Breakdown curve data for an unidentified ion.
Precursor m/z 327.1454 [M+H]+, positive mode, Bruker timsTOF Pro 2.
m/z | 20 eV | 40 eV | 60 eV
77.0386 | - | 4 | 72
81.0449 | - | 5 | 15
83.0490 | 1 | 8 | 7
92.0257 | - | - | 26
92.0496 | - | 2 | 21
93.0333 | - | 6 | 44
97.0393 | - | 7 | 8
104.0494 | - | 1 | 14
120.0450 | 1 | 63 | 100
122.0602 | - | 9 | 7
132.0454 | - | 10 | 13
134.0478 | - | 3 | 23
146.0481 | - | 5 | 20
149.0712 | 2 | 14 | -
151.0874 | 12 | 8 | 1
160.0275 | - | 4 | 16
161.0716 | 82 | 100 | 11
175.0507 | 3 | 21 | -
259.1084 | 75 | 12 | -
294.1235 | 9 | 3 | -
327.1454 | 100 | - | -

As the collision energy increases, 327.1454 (C17H19N4O3+) gives way to 120.0450 (C7H6NO+) as the dominant ion.
1. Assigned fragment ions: 259.1084 C14H15N2O3+; 175.0507 C9H7N2O2+; 161.0716 C9H9N2O+; 160.0275 C8H4N2O2+; 151.0874 C8H11N2O+; 149.0712 C8H9N2O+; 146.0481 C8H6N2O+; 134.0478 C7H6N2O+
2. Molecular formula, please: C17H18N4O3
3. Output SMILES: COc1ccccc1-c1noc(C2OCCC2Cn2ccnc2)n1
